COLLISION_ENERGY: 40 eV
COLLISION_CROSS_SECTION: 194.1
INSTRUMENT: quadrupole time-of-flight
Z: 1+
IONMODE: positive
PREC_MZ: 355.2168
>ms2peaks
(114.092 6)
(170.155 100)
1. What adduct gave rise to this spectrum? [M+H]+
2. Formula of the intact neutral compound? C17H30N4O2S
3. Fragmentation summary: 170.155 C10H20NO+; 114.092 C6H12NO+
4. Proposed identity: N-(5-tert-butyl-1,3,4-thiadiazol-2-yl)-2-(2,6-dimethylmorpholin-4-yl)-3-methylbutanamide
5. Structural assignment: CC1CN(C(C(=O)Nc2nnc(C(C)(C)C)s2)C(C)C)CC(C)O1
